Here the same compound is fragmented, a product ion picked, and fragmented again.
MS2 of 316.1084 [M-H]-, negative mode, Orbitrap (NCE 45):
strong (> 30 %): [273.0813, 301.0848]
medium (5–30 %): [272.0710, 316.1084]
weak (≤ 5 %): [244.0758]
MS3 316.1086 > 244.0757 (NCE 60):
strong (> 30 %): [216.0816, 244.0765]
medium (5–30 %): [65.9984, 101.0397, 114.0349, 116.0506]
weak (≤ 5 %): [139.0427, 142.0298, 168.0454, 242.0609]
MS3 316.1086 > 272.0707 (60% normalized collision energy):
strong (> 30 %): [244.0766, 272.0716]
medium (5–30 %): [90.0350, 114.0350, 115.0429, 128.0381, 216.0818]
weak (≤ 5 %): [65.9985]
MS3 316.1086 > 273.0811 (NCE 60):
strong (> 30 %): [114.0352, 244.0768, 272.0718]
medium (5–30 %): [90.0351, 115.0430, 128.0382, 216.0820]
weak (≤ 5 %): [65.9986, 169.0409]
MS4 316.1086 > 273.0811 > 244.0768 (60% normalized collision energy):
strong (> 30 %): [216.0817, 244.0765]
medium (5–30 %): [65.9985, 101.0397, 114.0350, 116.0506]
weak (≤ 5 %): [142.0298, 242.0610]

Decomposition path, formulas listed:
C19H14N3O2- -(CH4N2)-> C18H10NO2-
C19H14N3O2- -(CH3N2)-> C18H11NO2- -(CHO)-> C17H10NO-
Formula	C19H15N3O2
Smiles	c1c(OC)cccc1-c1cc2nc(-c3ccccc3)cc(=O)n2[nH]1
